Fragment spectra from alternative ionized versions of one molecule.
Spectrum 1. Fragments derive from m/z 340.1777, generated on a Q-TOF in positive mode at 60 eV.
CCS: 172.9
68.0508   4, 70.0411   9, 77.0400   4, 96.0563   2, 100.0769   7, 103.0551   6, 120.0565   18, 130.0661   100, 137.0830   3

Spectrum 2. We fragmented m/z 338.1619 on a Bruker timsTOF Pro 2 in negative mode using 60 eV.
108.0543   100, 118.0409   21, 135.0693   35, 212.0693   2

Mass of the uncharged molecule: 339.1704 from 340.1777 as [M+H]+, 339.1692 from 338.1619 as [M-H]-.
- Neutral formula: C18H21N5O2
- Key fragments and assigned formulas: from the [M-H]- precursor, 135.0693 C6H7N4-, 118.0409 C6H4N3-
- Enter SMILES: c12ccccc1c(CCC(=O)N1CC(OC)CC1c1ncn[nH]1)c[nH]2
